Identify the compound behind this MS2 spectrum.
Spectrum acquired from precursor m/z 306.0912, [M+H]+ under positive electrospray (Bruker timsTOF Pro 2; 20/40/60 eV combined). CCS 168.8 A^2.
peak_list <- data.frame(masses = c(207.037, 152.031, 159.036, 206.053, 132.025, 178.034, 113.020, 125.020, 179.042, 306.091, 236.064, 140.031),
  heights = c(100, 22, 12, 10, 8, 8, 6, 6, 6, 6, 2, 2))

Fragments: 207.037 C10H5F2N2O+; 206.053 C10H6F2N3+; 178.034 C9H4F2N2+; 159.036 C9H4FN2+; 113.020 C6H3F2+
Formula: C12H9F2N7O
Smiles: O=C(NCc1nnn[nH]1)c1ccn(-c2ccc(F)cc2F)n1
